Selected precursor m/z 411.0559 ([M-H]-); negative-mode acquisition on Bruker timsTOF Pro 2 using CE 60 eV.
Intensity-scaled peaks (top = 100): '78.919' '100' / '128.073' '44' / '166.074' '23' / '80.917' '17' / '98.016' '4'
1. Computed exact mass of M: 412.0634
2. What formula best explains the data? C17H21BrN2O5
3. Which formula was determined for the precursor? C17H20BrN2O5-
4. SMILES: COc1ccc(Br)c(C(=O)N(C)CC(=O)N2CCCC(C(=O)O)C2)c1
